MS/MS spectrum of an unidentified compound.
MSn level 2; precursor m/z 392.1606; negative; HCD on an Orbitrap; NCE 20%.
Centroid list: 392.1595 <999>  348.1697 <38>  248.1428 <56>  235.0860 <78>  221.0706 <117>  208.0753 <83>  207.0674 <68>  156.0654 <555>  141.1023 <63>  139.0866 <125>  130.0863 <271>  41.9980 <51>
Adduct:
[M-H]-
Write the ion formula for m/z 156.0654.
C7H10NO3-
To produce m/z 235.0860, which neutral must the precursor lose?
C7H11NO3
Suggest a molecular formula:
C22H23N3O4
Which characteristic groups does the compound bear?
carboxylic acid, amide, benzene ring
SMILES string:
CC(C)CC(NC(=O)Cn1nc(-c2cccc3ccccc23)ccc1=O)C(=O)O
